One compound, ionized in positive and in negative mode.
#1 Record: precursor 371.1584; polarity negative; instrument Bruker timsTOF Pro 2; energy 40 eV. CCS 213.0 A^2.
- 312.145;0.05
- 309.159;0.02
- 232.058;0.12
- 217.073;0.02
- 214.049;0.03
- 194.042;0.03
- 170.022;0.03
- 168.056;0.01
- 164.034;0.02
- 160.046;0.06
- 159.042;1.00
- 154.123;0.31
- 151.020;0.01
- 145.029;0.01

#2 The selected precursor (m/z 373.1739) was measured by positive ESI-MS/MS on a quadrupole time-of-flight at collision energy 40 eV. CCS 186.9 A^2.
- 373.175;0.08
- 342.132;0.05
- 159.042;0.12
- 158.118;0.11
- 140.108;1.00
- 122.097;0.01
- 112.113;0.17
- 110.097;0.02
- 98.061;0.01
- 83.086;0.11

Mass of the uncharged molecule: 372.1657 from 371.1584 as [M-H]-; 372.1666 from 373.1739 as [M+H]+.
Formula	C18H23F3N2O3
Fragments	from the [M-H]- precursor, 312.145 C16H20F2NO3-, 214.049 C10H7F3NO-, 194.042 C10H6F2NO-, 159.042 C8H6F3-, 154.123 C9H16NO-
Smiles	CC1CC(C(=O)N(CC(=O)O)Cc2ccc(C(F)(F)F)cc2)CCN1C
Name	2-{1-[(2S,4S)-1,2-dimethylpiperidin-4-yl]-N-{[4-(trifluoromethyl)phenyl]methyl}formamido}acetic acid
